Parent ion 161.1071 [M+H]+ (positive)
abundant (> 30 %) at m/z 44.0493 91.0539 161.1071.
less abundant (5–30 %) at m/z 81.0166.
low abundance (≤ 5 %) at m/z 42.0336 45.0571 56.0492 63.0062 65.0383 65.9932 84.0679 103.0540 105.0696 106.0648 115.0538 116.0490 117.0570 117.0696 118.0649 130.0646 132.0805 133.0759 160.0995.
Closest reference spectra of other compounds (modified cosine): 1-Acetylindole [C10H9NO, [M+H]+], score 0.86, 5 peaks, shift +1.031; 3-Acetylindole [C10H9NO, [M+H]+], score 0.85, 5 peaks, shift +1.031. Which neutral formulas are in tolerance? C10H12N2 (-1.4 ppm). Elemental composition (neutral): C10H12N2. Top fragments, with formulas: 132.0805 C9H10N+, 103.0540 C8H7+, 91.0539 C7H7+, 44.0493 C2H6N+. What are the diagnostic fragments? 91.0539 = benzyl/tropylium. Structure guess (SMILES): c1ccc(CC2=NCCN2)cc1. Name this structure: 2-(phenylmethyl)-4,5-dihydro-1H-imidazol-3-ium. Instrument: Orbitrap ID-X. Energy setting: NCE 45.
